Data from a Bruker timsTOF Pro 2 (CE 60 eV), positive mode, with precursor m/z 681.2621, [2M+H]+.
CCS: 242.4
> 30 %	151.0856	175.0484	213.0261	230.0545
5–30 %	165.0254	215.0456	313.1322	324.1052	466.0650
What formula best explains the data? C14H15F3N6O
Any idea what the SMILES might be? NC1CCCN(C(=O)c2cn(-c3ccc(C(F)(F)F)cn3)nn2)C1
